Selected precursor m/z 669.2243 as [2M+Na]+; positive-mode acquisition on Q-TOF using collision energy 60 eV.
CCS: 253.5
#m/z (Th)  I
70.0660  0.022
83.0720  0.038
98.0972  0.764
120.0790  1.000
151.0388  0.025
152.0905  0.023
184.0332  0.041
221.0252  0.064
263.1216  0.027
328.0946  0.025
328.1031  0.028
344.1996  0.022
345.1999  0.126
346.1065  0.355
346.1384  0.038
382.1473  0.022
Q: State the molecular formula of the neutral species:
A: C16H18FNO5
Q: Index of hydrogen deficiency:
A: 8
Q: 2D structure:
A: COC(=O)c1cc(F)cc(C(=O)N2CCCC(C)C2C(=O)O)c1
Q: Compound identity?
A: 1-[3-fluoro-5-(methoxycarbonyl)benzoyl]-3-methylpiperidine-2-carboxylic acid
